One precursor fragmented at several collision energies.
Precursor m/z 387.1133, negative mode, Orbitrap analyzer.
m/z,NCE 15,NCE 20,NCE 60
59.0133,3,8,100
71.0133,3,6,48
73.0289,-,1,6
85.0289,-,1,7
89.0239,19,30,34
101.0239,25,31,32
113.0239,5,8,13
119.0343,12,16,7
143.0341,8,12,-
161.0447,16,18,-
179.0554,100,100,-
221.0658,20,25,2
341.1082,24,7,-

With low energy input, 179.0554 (C6H11O6-) is the prominent product ion; with high energy input, 59.0133 (C2H3O2-) is.
ADDUCT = [M+HCOO]-
FORMULA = C12H22O11
CLASS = Organic oxygen compounds > Organooxygen compounds
SMILES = OCC1OC(OCC2OC(O)(CO)C(O)C2O)C(O)C(O)C1O
